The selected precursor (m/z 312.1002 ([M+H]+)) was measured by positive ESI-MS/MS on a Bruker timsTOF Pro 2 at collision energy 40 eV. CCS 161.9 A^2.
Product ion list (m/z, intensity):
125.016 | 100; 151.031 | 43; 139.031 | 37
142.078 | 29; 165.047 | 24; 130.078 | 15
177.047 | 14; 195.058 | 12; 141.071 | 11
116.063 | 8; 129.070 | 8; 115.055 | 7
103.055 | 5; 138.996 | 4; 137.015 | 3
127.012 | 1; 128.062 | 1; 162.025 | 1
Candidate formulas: C15H18ClNO4 (+1.6 ppm), C8H15ClFN7O3 (+6.5 ppm), C8H12F3N7O3 (-7.9 ppm), C16H16F3NS (-8.5 ppm); 50 CHNOPSFCl formulas within 10 ppm
Which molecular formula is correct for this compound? C15H18ClNO4
Product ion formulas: 165.047 C10H10Cl+; 151.031 C9H8Cl+; 142.078 C11H10+; 139.031 C8H8Cl+; 125.016 C7H6Cl+
Write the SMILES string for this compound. CC(NC(=O)C1(c2ccccc2Cl)CCOCC1)C(=O)O
